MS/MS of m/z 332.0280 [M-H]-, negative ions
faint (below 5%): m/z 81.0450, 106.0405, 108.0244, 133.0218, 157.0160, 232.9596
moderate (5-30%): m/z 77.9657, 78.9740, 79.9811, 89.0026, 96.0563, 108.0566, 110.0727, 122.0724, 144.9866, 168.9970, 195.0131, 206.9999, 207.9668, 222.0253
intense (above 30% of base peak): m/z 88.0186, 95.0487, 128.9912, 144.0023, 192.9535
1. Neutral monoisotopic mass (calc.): 333.0350
2. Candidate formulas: C12H13ClFN3O3S (+0.8 ppm), C10H12FN5O3S2 (-3.9 ppm), C8H17FN3O4PS2 (-8.8 ppm), C9H8F5N3O5 (-9.4 ppm); 92 CHNOPSFCl formulas within 10 ppm
3. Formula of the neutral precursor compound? C12H13ClFN3O3S
4. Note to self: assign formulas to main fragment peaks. 192.9535 C6H3ClFO2S-, 128.9912 C6H3ClF-, 122.0724 C6H8N3-, 108.0566 C5H6N3-, 96.0563 C4H6N3-, 88.0186 C6H2N-, 79.9811 H2NO2S-, 77.9657 NO2S-
5. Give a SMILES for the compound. Cc1cc(NS(=O)(=O)c2cc(F)cc(Cl)c2)nn1CCO
6. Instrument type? Bruker timsTOF Pro 2
7. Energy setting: 60 eV
8. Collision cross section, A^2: 171.6
